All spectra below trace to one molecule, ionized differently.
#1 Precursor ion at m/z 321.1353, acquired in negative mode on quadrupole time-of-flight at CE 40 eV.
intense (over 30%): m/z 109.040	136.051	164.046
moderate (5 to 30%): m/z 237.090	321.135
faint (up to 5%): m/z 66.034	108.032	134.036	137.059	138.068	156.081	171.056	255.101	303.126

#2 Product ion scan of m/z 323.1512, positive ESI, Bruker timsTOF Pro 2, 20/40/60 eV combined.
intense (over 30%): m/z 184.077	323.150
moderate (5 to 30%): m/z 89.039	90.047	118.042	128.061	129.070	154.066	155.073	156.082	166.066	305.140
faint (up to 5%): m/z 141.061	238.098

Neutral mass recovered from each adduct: 322.1426 from 321.1353 as [M-H]-, 322.1439 from 323.1512 as [M+H]+.
1. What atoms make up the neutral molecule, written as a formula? C18H18N4O2
2. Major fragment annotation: from the [M+H]+ precursor, 305.140 C18H17N4O+, 184.077 C12H10NO+, 156.082 C11H10N+, 154.066 C11H8N+, 90.047 C7H6+
3. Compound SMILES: Cc1cc(=O)[nH]c(CNC(=O)c2ccc(Cn3cccc3)cc2)n1
